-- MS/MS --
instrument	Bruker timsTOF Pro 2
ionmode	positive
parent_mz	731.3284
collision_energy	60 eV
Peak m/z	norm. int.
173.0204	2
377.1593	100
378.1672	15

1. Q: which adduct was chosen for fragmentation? [2M+Na]+
2. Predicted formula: C19H22N4O3
